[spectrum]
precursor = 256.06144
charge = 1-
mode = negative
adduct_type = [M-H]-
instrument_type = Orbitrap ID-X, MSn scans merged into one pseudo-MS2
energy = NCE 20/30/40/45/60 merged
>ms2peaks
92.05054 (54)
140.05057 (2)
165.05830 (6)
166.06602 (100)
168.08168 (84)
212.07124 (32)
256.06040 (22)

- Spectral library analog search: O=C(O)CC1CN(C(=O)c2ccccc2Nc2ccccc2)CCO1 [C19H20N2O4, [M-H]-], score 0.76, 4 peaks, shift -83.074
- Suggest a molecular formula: C14H11NO4
- Losses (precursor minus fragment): CO2 (carbon dioxide) to 212.07124
- Library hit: 4,4'-Iminodibenzoic acid
- Structure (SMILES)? O=C(O)c1ccc(Nc2ccc(C(=O)O)cc2)cc1
